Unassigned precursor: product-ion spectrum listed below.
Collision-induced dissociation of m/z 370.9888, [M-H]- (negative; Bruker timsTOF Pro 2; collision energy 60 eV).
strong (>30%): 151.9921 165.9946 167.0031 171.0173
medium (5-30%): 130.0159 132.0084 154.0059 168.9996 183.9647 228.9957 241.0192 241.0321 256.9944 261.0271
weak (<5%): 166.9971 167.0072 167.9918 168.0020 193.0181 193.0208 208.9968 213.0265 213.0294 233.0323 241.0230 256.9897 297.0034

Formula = C15H8ClF3N2O2S
Groups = amide; thioether; benzene ring; aryl fluoride; aryl chloride
Smiles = O=C(CSc1nc2cc(Cl)ccc2o1)Nc1ccc(F)c(F)c1F
